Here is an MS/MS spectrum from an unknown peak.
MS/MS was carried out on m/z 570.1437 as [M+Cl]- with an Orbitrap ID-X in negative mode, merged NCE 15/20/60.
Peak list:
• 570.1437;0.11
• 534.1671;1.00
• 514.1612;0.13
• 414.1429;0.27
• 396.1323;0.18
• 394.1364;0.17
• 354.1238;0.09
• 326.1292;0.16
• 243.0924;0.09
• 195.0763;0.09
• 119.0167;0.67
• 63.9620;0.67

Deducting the [M+Cl]- adduct from the precursor gives 570.1437 - 34.9694 = 535.1743 Da.
224 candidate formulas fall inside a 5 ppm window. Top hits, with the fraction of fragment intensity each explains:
C20H29F3N7O3PS +0.1 ppm, 72%
C22H32F6NO3PS -0.3 ppm, 69%
C29H27F2N3O3S +0.3 ppm, 68%
C18H32F3N5O6S2 -0.6 ppm, 68%
C23H29F4N3O5S -3.9 ppm, 100%
Record: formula C23H29F4N3O5S; mass accuracy -3.9 ppm; RDBE 9; chosen by fragment support.
Subformula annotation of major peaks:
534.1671 C23H28F4N3O5S-, loss of hydrogen chloride (ClH)
514.1612 C23H27F3N3O5S-, loss of ClFH2
119.0167 C4H7O2S-, loss of C19H22ClF4N3O3
63.9620 O2S-, loss of C23H29ClF4N3O3
Cleaved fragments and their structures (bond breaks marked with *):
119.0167 *S(=O)(=O)CC1CC1
Note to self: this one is c1cc(F)ccc1C(NC(CS(=O)(=O)CC1CC1)C(=O)NC(CC)C(=O)C(=O)NC1CC1)C(F)(F)F, C23H29F4N3O5S.
